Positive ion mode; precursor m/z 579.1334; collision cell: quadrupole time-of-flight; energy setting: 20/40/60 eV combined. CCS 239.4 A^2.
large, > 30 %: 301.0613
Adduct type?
[2M+Na]+
Suggest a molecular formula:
C13H14N2O3S
DBE:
8
Can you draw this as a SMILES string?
c1cc(S(=O)(=O)Nc2cc(C)ccn2)ccc1OC
